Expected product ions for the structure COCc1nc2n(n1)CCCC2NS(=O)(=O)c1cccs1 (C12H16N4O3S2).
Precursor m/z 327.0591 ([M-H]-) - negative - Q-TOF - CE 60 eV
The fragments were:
Strong (30-100%) | 77.9658, 80.0259, 82.9964, 112.0520
Medium (5-30%) | 81.0333, 82.0418, 82.0438, 161.9678
Weak (0-5%) | 81.0374, 81.0476
CCS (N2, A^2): 173.0
